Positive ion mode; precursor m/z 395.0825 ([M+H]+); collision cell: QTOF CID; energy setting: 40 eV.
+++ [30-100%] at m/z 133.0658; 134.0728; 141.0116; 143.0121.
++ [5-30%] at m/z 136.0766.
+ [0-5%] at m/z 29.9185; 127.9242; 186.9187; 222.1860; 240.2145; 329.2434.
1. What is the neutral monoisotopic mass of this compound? 394.0754
2. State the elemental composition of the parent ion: C18H20ClN2O4S+
3. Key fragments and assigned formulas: 136.0766 C8H10NO+, 133.0658 C9H9O+
4. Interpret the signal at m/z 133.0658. C9H9O+
5. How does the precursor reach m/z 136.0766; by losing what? C10H10ClNO3S
6. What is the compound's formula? C18H19ClN2O4S
7. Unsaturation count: 10
8. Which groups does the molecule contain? sulfone, urea, benzene ring, aryl chloride
9. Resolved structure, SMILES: O=S(C)(=O)c1ccc(CNC(=O)NC2c3ccccc3OC2C)cc1Cl
